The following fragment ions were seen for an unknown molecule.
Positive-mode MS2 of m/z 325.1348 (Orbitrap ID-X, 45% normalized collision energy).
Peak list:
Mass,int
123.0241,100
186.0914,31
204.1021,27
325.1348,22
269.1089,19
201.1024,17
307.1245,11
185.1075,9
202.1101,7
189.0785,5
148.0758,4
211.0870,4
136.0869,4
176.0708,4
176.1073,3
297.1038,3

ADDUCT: [M+H]+
FORMULA: C19H17FN2O2
GROUPS: amide, lactam, benzene ring, aryl fluoride
SMILES: CC1C(=O)N2CCCc3cc(NC(=O)c4ccccc4F)cc1c32
